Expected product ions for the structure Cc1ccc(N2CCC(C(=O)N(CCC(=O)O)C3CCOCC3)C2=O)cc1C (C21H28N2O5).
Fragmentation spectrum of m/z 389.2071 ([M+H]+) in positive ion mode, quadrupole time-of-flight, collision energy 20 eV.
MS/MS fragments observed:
- Abundant, > 30 %: 215.119 287.140 305.150 371.197 389.208
- Less abundant, 5–30 %: 216.108 233.129 234.113 245.129 299.177 317.150
- Low abundance, ≤ 5 %: 188.108 317.186 329.187
Ion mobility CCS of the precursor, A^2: 199.1
